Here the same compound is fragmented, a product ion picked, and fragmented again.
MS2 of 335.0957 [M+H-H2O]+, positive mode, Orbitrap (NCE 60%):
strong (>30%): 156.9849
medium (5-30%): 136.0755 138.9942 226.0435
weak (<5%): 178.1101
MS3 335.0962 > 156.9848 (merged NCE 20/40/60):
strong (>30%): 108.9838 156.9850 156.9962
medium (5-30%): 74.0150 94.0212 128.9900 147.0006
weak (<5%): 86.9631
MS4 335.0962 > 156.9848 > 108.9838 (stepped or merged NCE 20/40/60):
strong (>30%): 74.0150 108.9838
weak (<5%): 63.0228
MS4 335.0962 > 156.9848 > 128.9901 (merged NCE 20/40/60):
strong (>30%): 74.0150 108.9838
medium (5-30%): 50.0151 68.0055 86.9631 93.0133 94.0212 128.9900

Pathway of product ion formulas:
C17H17ClFN2O2+ -(C10H14N2O)-> C7H3ClFO+ -(CHFO)-> C6H2Cl+
C17H17ClFN2O2+ -(C10H14N2O)-> C7H3ClFO+ -(CO)-> C6H3ClF+
Assigned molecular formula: C17H18ClFN2O3
Structure, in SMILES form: O=C(c1c(F)cccc1Cl)N1CCN(CC(O)c2ccco2)CC1
